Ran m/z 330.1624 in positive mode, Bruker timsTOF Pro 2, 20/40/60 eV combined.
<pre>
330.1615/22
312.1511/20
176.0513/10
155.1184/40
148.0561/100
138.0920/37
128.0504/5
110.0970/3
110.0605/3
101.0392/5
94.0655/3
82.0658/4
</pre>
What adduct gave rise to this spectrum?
[M+H]+
MolecularFormula:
C18H20FN3O2
Major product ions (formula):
312.1511 C18H19FN3O+, 155.1184 C8H15N2O+, 148.0561 C9H7FN+
What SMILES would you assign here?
O=C(Cc1c[nH]c2cc(F)ccc12)NC1CCC(=O)NC12CCC2
